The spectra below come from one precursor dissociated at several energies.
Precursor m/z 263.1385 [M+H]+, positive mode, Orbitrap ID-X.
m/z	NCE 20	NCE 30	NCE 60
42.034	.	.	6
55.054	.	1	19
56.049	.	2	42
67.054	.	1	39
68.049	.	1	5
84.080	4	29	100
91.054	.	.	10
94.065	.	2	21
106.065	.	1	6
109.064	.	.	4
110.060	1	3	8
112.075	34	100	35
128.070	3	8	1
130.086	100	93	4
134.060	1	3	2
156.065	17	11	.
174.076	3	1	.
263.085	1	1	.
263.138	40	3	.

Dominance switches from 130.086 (C6H12NO2+) to 84.080 (C5H10N+) across the collision energy range.
Product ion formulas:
156.065 C7H10NO3+; 130.086 C6H12NO2+; 112.075 C6H10NO+; 94.065 C6H8N+; 84.080 C5H10N+; 67.054 C5H7+; 56.049 C3H6N+; 55.054 C4H7+
Top-ranked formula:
C14H18N2O3
What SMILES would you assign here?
Cc1cccc(NC(=O)N2CCC(C(=O)O)CC2)c1
